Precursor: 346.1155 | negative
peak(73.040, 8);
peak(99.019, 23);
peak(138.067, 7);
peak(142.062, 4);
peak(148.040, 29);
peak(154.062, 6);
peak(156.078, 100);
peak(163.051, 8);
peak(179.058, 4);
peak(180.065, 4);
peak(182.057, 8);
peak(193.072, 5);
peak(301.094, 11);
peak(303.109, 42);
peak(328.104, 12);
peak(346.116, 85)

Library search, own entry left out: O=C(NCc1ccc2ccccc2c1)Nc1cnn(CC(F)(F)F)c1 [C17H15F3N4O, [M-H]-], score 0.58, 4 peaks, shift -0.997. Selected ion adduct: [M-H]-. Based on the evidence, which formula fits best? C15H17N5O5. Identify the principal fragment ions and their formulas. 328.104 C15H14N5O4-; 303.109 C14H15N4O4-; 156.078 C6H10N3O2-; 148.040 C8H6NO2-; 99.019 C3H3N2O2-. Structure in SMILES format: c1(-c2ccoc2C)cc(NC(=O)N2CCN(CC(N)=O)C(=O)C2)no1. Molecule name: 4-(carbamoylmethyl)-N-[5-(2-methylfuran-3-yl)-1,2-oxazol-3-yl]-3-oxopiperazine-1-carboxamide. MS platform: Bruker timsTOF Pro 2. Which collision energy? 20/40/60 eV combined. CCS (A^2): 184.0.
